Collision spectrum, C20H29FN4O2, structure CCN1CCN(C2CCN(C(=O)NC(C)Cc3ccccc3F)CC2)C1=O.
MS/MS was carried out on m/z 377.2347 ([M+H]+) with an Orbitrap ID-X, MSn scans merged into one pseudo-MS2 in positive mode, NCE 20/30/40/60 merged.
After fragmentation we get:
#1 224.1395: I = 100
#2 198.1601: I = 60
#3 196.1081: I = 19
#4 181.1336: I = 6
#5 153.1022: I = 77
#6 125.0709: I = 8
#7 115.0866: I = 72
#8 84.0808: I = 46
#9 82.0651: I = 13
#10 80.0494: I = 16
#11 58.0651: I = 5
#12 56.0495: I = 18
#13 56.0131: I = 6
#14 55.0542: I = 27
#15 44.0495: I = 29
#16 42.0339: I = 13
